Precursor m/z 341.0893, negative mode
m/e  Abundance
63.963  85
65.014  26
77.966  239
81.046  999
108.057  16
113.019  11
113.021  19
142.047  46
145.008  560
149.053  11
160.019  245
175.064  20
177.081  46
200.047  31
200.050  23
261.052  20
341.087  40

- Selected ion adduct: [M-H]-
- Candidate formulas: C14H16F2N4O2S (+1.1 ppm), C8H18F4N4O4S (-5.6 ppm), C12H20ClFN2O6 (-8.2 ppm); 91 CHNOPSFCl formulas within 10 ppm
- Elemental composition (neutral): C14H16F2N4O2S
- Going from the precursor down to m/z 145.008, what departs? C10H10F2N2
- Degrees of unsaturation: 8
- Give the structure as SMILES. Cn1cc(S(=O)(=O)NC2CCN(c3ccc(F)cc3F)C2)cn1
- Instrument: Bruker timsTOF Pro 2
- Collision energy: 40 eV
- Collision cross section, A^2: 179.1
